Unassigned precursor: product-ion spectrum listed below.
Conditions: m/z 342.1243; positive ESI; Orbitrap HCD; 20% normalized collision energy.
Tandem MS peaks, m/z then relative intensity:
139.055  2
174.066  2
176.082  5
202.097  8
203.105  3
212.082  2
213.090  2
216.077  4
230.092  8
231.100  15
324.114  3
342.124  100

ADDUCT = [M+H]+
FORMULA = C18H16FN3O3
SMILES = Cc1nc2ccccn2c(=O)c1NC(=O)C(C)Oc1ccccc1F
